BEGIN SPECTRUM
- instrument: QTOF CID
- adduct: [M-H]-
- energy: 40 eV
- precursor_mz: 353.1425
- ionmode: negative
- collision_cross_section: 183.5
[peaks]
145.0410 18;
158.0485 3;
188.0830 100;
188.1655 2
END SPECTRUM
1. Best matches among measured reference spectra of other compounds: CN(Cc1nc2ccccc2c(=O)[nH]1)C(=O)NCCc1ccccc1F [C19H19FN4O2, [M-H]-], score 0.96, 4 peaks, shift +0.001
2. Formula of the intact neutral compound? C19H19FN4O2
3. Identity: 1-[2-(4-fluorophenyl)ethyl]-3-methyl-3-[(4-oxo-3,4-dihydroquinazolin-2-yl)methyl]urea
4. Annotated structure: CN(Cc1nc2ccccc2c(=O)[nH]1)C(=O)NCCc1ccc(F)cc1
